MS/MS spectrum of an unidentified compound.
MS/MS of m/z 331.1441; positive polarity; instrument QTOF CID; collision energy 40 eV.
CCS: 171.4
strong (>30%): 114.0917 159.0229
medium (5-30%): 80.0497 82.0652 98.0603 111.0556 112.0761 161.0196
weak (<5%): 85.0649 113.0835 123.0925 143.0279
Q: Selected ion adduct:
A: [M+H]+
Q: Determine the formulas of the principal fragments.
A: 114.0917 C6H12NO+, 112.0761 C6H10NO+, 111.0556 C5H7N2O+, 98.0603 C5H8NO+, 82.0652 C5H8N+
Q: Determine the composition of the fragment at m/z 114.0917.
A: C6H12NO+
Q: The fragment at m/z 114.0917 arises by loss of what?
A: C7H11N3O3S
Q: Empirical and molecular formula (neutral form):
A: C13H22N4O4S
Q: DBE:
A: 5
Q: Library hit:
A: 1-[(1-ethyl-1H-pyrazol-4-yl)sulfonyl]-2-(methoxymethyl)-N-methylpyrrolidine-2-carboxamide
Q: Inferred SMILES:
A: CCn1cc(S(=O)(=O)N2CCCC2(COC)C(=O)NC)cn1
